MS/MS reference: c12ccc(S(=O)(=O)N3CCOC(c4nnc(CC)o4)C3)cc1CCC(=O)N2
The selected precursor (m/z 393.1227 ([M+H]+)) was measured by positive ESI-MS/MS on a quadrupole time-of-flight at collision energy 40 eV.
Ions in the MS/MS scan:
#mz, abundance, assignment
212.0206, 3, 
210.0225, 38, C9H8NO3S+
174.0664, 4, 
162.0556, 67, 
146.0606, 100, C9H8NO+
134.0601, 5, C8H8NO+
125.0713, 4, C6H9N2O+
118.0654, 16, C8H8N+
99.0554, 3, C4H7N2O+
Collision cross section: 193.1
